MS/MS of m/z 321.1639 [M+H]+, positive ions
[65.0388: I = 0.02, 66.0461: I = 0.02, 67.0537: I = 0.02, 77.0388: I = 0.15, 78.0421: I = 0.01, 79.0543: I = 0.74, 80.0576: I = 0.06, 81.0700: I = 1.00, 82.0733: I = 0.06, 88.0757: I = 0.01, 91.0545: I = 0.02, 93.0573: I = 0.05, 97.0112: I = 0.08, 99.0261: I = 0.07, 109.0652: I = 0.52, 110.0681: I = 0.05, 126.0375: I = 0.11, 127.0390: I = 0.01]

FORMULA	C17H24N2O2S
FRAGMENTS	126.0375 C6H8NS+; 109.0652 C7H9O+; 99.0261 C5H7S+; 97.0112 C5H5S+; 93.0573 C6H7N+; 81.0700 C6H9+; 79.0543 C6H7+; 77.0388 C6H5+
GROUPS	amide; tertiary amine; morpholine; thiophene
NAME	N-[2-(morpholin-4-yl)-2-(thiophen-2-yl)ethyl]bicyclo[3.1.0]hexane-6-carboxamide
SMILES	c1ccsc1C(CNC(=O)C1C2CCCC21)N1CCOCC1
INSTRUMENT	Bruker timsTOF Pro 2
COLLISION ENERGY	60 eV
CCS	177.2
